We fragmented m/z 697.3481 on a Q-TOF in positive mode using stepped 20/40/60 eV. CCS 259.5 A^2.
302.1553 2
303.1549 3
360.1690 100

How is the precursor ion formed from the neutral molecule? [2M+Na]+
Elemental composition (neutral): C20H23N3O2
Fragment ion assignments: 360.1690 C20H23N3NaO2+
RDBE: 11
